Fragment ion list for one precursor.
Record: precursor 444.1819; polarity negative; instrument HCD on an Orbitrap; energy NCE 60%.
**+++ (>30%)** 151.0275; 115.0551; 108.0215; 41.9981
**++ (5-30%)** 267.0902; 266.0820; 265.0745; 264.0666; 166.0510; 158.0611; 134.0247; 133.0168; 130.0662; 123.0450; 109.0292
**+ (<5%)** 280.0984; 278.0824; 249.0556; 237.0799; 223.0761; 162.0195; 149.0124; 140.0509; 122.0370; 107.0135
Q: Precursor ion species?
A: [M-H]-
Q: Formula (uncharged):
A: C27H27NO5
Q: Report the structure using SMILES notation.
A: O(C)c1ccc(C(=O)NC2(C(=O)O)Cc3ccccc3C2)cc1OCCc1cccc(C)c1
